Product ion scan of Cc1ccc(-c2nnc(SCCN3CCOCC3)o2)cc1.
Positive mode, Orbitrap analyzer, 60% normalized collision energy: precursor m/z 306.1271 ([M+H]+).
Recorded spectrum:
>30% at m/z 114.091.
5-30% at m/z 42.034 70.065 84.080 102.000.
<5% at m/z 58.995 86.096.
